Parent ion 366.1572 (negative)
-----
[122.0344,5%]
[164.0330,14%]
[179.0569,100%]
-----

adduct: [M-H]-
candidate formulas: C19H21N5O3 (+0.1 ppm), C19H29NO2S2 (+1.4 ppm), C19H21F4N3 (-7.3 ppm), C17H28F3NS2 (+8.0 ppm), C14H19F2N9O (-9.8 ppm); 58 CHNOPSFCl formulas within 10 ppm
formula: C19H21N5O3
rdbe: 12
smiles: Cn1c(=O)c2c(ncn2CCC(=O)NC2CCc3ccccc32)n(C)c1=O
name: N-(2,3-dihydro-1H-inden-1-yl)-3-(1,3-dimethyl-2,6-dioxo-2,3,6,7-tetrahydro-1H-purin-7-yl)propanamide
instrument: Bruker timsTOF Pro 2
collision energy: 40 eV
ccs: 192.5
